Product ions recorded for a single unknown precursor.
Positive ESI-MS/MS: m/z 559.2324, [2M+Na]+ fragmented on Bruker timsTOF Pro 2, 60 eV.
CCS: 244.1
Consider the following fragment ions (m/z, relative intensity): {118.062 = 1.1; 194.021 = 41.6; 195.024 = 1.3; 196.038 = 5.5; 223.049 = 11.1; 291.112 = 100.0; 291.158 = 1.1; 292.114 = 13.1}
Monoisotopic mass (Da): 268.1212. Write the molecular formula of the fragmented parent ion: C32H32N4NaO4+. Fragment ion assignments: 291.112 C16H16N2NaO2+, 223.049 C13H7N2O2+, 196.038 C12H6NO2+, 194.021 C10H5NNaO2+. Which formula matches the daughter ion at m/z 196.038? C12H6NO2+. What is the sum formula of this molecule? C16H16N2O2. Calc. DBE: 10. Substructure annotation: amide; benzene ring; pyridine. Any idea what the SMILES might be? CC1=CCN(C(=O)c2cc3ccccc3[nH]c2=O)CC1.
